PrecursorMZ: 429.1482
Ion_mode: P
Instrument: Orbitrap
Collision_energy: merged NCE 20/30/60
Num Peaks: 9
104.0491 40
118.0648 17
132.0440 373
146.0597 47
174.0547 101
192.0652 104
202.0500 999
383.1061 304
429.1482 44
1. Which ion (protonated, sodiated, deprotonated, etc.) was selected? [M+H]+
2. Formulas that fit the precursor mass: C16H29ClF4O4S (-0.5 ppm), C22H24N2O5S (+0.8 ppm), C11H28F3N6O2PS2 (+1.0 ppm), C13H23F3N8OS2 (+4.9 ppm), C28H19F3O (+5.0 ppm); 113 CHNOPSFCl formulas within 5 ppm
3. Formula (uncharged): C22H24N2O5S
4. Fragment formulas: 383.1061 C20H19N2O4S+; 202.0500 C11H8NO3+; 132.0440 C8H6NO+
5. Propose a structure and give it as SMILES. CCOC(=O)c1c(CC(C)C)csc1NC(=O)c1cccc(N2C(=O)CCC2=O)c1
6. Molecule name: ethyl 2-[[3-(2,5-dioxopyrrolidin-1-yl)benzoyl]amino]-4-(2-methylpropyl)thiophene-3-carboxylate
